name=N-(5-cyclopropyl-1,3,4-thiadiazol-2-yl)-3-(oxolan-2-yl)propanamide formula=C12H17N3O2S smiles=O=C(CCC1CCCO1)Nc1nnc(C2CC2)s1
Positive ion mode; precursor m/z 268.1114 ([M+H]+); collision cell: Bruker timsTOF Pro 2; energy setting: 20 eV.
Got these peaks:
strong (>30%): 127.0758 [C7H11O2+] 142.0440 [C5H8N3S+]
medium (5-30%): 268.1119 [C12H18N3O2S+] 85.0284 [C4H5O2+]
weak (<5%): 81.0700 [C6H9+] 109.0648 [C7H9O+]
